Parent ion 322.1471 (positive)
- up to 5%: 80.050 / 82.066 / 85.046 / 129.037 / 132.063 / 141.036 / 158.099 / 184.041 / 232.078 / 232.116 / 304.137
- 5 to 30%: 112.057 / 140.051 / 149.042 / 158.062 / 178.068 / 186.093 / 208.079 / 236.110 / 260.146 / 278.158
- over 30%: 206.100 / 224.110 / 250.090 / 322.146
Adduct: [M+H]+
Neutral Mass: 321.1388
Candidate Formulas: C17H23NO3S (-0.1 ppm), C14H21F2NO5 (+3.3 ppm), C10H20FN7O2S (+4.7 ppm); 32 CHNOPSFCl formulas within 10 ppm
Formula: C14H21F2NO5
Fragments: 250.090 C10H14F2NO4+, 224.110 C9H16F2NO3+, 206.100 C9H14F2NO2+
Smiles: CCOC(=O)C(F)(F)C1(O)CCN(C(=O)OCC2CC2)CC1
Instrument: Bruker timsTOF Pro 2
Collision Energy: stepped 20/40/60 eV
